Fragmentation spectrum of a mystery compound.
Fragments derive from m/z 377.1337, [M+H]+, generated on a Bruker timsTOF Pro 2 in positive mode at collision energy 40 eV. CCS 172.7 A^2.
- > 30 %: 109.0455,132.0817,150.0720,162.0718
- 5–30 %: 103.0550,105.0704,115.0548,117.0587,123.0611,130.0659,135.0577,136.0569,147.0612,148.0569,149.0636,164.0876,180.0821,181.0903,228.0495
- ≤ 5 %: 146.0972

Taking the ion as [M+H]+, the neutral mass is 377.1337 - 1.0073 = 376.1264 Da.
129 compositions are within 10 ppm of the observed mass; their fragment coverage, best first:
C19H19ClF2N4 -0.6 ppm, 100%
C14H16F4N6O2 -1.8 ppm, 100%
C19H21FN2O3S +1.9 ppm, 100%
The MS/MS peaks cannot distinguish C19H21FN2O3S from C19H19ClF2N4. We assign C19H21FN2O3S (+1.9 ppm error, RDBE 10).
Assign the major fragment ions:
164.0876 C10H11FN+, loss of C9H11NO3S
162.0718 C10H9FN+, loss of C9H13NO3S
150.0720 C9H9FN+, loss of C10H13NO3S
148.0569 C9H7FN+, loss of C10H15NO3S
147.0612 C10H8F+, loss of C9H14N2O3S
136.0569 C8H7FN+, loss of C11H15NO3S
135.0577 C4H11N2OS+, loss of C15H11FO2
123.0611 C8H8F+, loss of C11H14N2O3S
109.0455 C7H6F+, loss of C12H16N2O3S; fluorobenzyl
Candidate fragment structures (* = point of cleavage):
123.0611 *CC(*)c1ccc(F)cc1
109.0455 *C(*)c1ccc(F)cc1
Identification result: 2-{[2-(4-fluorophenyl)morpholin-4-yl]sulfonyl}-1,2,3,4-tetrahydroisoquinoline (C19H21FN2O3S) with SMILES C1COC(c2ccc(F)cc2)CN1S(=O)(=O)N1CCc2ccccc2C1.
Why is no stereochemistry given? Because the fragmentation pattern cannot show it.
